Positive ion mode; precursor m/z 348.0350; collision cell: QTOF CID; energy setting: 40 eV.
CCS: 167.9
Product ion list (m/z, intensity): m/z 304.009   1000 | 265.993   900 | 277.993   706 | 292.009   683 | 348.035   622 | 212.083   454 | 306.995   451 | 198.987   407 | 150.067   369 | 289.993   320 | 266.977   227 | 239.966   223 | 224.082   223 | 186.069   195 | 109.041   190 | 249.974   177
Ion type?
[M+H]+
Neutral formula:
C15H14BrN3O2
What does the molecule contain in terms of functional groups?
aniline nitrogen, benzene ring, morpholine, pyrimidine, aryl bromide
What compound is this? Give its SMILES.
Brc1ccccc1Oc1cc(N2C3COCC2C3)ncn1
